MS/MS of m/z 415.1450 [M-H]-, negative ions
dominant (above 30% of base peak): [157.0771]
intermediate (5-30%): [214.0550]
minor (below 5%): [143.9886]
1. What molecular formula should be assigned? C20H24N4O4S
2. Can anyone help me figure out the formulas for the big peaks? 214.0550 C9H12NO3S-; 157.0771 C10H9N2-
3. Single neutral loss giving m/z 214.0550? C11H11N3O
4. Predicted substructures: amide; sulfonamide; benzene ring; pyrrolidine; furan; imidazole
5. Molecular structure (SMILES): Cc1oc(C(=O)NC(C)(C)c2nc3ccccc3[nH]2)cc1S(=O)(=O)N1CCCC1
6. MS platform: Bruker timsTOF Pro 2
7. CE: 40 eV
8. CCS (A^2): 205.9
